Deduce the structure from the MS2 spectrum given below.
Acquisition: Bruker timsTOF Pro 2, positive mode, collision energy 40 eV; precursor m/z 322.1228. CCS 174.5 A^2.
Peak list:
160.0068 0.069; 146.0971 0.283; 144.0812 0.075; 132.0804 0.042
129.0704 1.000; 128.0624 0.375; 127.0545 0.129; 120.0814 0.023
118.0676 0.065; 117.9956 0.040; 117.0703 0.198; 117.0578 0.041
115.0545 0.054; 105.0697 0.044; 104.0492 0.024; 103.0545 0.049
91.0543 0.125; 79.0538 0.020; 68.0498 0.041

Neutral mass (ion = [M+H]+): 322.1228 - 1.0073 = 321.1155 Da.
52 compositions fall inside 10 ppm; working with C15H19N3O3S (+2.5 ppm; RDBE 8).
Consistent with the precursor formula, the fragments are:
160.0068 C5H6NO3S+, loss of C10H14N2
146.0971 C10H12N+, loss of C5H8N2O3S
144.0812 C10H10N+, loss of C5H10N2O3S
129.0704 C10H9+, loss of C5H11N3O3S
128.0624 C10H8+, loss of C5H12N3O3S
127.0545 C10H7+, loss of C5H13N3O3S
117.0703 C9H9+, loss of C6H11N3O3S
115.0545 C9H7+, loss of C6H13N3O3S
91.0543 C7H7+, loss of C8H13N3O3S; benzyl/tropylium
Likely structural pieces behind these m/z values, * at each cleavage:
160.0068 *S(=O)(=O)c1c(C)noc1C
146.0971 *C1CNCC1c1ccccc1
144.0812 *C1CNCC1c1ccccc1
91.0543 *C(*)c1ccccc1
Verdict: rac-3,5-dimethyl-N-[(3R,4S)-4-phenylpyrrolidin-3-yl]-1,2-oxazole-4-sulfonamide, formula C15H19N3O3S, SMILES Cc1noc(C)c1S(=O)(=O)NC1CNCC1c1ccccc1.
